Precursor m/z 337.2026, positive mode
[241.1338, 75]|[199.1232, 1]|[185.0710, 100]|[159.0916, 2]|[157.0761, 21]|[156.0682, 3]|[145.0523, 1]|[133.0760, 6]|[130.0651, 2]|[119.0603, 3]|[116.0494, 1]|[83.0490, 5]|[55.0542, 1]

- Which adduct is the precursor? [M+H]+
- Suggest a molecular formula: C20H24N4O
- Which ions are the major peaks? 241.1338 C15H17N2O+, 185.0710 C11H9N2O+, 157.0761 C10H9N2+, 133.0760 C8H9N2+, 83.0490 C5H7O+
- Report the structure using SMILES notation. Cc1c(C2Nc3ccccc3NC3=C2C(=O)CC(C)(C)C3)cnn1C
- MS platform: Orbitrap ID-X
- Energy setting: 60% (normalized)
